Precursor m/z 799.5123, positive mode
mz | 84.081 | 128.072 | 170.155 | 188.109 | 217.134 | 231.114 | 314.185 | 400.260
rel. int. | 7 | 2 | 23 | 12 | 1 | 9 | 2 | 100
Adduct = [2M+H]+
Formula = C23H33N3O3
Precursor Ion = C46H67N6O6+
Groups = urea, benzene ring, indole, piperidine
Smiles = c12cccc(OCC)c1c(CCNC(=O)N1CCC(OC3CCCC3)CC1)c[nH]2
Instrument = Bruker timsTOF Pro 2
Collision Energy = stepped 20/40/60 eV
Ccs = 285.3
